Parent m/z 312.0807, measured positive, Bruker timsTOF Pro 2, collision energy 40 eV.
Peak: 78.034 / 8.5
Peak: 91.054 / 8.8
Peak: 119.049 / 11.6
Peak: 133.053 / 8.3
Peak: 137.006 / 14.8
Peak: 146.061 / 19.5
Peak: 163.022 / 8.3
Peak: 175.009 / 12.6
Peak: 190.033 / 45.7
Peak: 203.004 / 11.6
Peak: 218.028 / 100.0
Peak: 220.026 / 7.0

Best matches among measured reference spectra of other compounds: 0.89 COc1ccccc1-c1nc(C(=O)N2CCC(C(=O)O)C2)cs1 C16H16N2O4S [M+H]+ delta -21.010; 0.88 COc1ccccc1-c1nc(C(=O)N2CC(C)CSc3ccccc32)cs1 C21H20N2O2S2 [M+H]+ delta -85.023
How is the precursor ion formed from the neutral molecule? [M+H]+
Calculate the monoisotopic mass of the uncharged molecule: 311.0728
Candidate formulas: C8H15ClFN7OS (+0.9 ppm), C13H14FN3O3S (-1.8 ppm), C16H13N3O2S (+1.9 ppm), C13H17ClF3NS (+3.8 ppm), C15H18ClNO2S (-4.0 ppm); 60 CHNOPSFCl formulas within 10 ppm
Assigned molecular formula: C16H13N3O2S
Precursor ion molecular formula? C16H14N3O2S+
Assign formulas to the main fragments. 218.028 C11H8NO2S+, 190.033 C10H8NOS+, 175.009 C9H5NOS+
Can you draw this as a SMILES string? COc1ccccc1-c1nc(C(=O)Nc2ccccn2)cs1
